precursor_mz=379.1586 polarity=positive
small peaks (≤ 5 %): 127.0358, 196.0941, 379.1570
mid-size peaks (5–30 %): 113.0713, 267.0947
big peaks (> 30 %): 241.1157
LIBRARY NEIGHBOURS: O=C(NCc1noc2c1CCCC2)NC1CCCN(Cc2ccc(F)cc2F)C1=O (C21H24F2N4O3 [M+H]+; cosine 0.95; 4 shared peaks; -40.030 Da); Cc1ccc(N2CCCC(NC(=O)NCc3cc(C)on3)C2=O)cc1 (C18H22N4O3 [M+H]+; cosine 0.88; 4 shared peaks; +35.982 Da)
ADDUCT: [M+H]+
FORMULA: C18H20F2N4O3
SMILES: Cc1cc(CNC(=O)NC2CCCN(Cc3ccc(F)cc3F)C2=O)no1
INSTRUMENT: Bruker timsTOF Pro 2
COLLISION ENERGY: 20 eV
CCS: 185.8
